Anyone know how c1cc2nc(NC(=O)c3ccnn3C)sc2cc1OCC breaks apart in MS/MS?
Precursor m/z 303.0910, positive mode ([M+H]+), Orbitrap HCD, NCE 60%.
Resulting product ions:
M/Z | rel_int | Annotation
54.0337 | 6 | 
109.0395 | 100 | C5H5N2O+
127.0501 | 2 | 
193.0066 | 8 | C8H5N2O2S+
221.0381 | 2 | C10H9N2O2S+
